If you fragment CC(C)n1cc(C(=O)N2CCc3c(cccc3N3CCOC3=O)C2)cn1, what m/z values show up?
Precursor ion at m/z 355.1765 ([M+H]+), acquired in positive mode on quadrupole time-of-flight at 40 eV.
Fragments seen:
high (over 30%): m/z 95.0242 [C4H3N2O+],137.0714 [C7H9N2O+],202.0869 [C12H12NO2+],219.1134 [C12H15N2O2+]
mid (5 to 30%): m/z 130.0656 [C9H8N+],143.0737 [C10H9N+],158.0974 [C11H12N+],190.0872 [C11H12NO2+],217.0983 [C12H13N2O2+]
low (up to 5%): m/z 115.0545 [C9H7+],116.0618 [C9H8+],117.0703 [C9H9+],146.0968 [C10H12N+]
CCS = 187.0
